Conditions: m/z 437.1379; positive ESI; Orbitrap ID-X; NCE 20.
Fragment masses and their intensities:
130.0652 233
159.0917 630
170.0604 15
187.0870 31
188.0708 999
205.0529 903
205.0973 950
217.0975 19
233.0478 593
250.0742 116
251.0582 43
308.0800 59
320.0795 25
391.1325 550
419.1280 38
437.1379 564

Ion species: [M+H]+
Identify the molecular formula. C23H21ClN4O3
Annotation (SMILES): N(C(=O)Cc1c(-c2ccc(Cl)cc2)n[nH]c1C)C(Cc1c[nH]c2ccccc12)C(=O)O
